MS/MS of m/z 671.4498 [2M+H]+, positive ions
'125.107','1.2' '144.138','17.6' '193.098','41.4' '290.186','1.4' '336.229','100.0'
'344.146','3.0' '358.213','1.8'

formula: C18H29N3O3
fragments: 336.229 C18H30N3O3+, 193.098 C10H13N2O2+, 144.138 C8H18NO+
smiles: CCOCC1CCCN(C(=O)c2c(C)nc(C(C)(C)C)[nH]c2=O)C1
instrument: Bruker timsTOF Pro 2
collision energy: stepped 20/40/60 eV
ccs: 261.2
